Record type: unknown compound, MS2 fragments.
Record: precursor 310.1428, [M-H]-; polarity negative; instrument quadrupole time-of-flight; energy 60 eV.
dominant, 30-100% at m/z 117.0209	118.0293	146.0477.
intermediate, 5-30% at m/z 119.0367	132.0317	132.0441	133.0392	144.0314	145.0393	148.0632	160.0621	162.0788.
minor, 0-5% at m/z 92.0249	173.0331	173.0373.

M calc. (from [M-H]-): 310.1428 + 1.0073 = 311.1501 Da
31 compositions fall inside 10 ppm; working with C15H17N7O (+2.0 ppm; RDBE 11).
Proposed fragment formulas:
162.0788 C7H8N5-, loss of C8H8N2O
160.0621 C7H6N5-, loss of C8H10N2O
148.0632 C6H6N5-, loss of C9H10N2O
146.0477 C6H4N5-, loss of C9H12N2O
132.0441 C8H6NO-, loss of C7H10N6
119.0367 C5H3N4-, loss of C10H13N3O
117.0209 C5HN4-, loss of C10H15N3O
Substructures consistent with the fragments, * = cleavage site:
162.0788 *CN(C)c1ncnc2nc[nH]c12
160.0621 *CN(C)c1ncnc2nc[nH]c12
148.0632 *N(C)c1ncnc2nc[nH]c12
146.0477 *N(C)c1ncnc2nc[nH]c12
Confirmed: CN(CC(=O)NCCc1ccccn1)c1ncnc2nc[nH]c12 (C15H17N7O).
